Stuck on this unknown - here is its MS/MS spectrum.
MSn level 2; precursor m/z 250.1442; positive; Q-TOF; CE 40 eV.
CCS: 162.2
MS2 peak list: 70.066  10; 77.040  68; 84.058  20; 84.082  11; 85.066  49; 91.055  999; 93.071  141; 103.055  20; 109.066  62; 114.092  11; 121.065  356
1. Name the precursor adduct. [M+H]+
2. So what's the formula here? C14H19NO3
3. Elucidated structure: c1c(C)cccc1OCC(=O)NCC1CCCO1
4. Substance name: 2-(3-methylphenoxy)-N-[(oxolan-2-yl)methyl]acetamide
